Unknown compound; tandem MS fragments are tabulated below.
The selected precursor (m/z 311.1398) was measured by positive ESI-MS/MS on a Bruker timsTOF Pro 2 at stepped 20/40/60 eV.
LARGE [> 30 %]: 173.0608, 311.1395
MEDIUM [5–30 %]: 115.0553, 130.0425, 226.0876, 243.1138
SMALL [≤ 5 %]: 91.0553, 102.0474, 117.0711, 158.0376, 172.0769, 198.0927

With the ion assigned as [M+H]+, the free molecule has mass 311.1398 - 1.0073 = 310.1325.
Filtering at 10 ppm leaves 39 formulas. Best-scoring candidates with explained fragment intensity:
C11H18N8OS +0.3 ppm, 100%
C18H18N2O3 +2.5 ppm, 100%
C8H16F2N8O3 +3.8 ppm, 100%
C12H19N6O2P +5.8 ppm, 100%
Candidate C18H18N2O3 preferred (+2.5 ppm, RDBE 11); candidates such as C11H18N8OS achieve the same coverage only with more heteroatom kinds.
Taking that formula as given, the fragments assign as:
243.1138 C14H15N2O2+, loss of C4H4O
173.0608 C11H9O2+, loss of C7H10N2O
172.0769 C11H10NO+, loss of C7H9NO2
130.0425 C9H6O+, loss of C9H13N2O2
115.0553 C9H7+, loss of C9H12N2O3
102.0474 C8H6+, loss of C10H13N2O3
91.0553 C7H7+, loss of C11H12N2O3; benzyl/tropylium
Output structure c1(CC)ccc2occ(C(=O)NCc3cnc(C4CC4)o3)c2c1, formula C18H18N2O3.
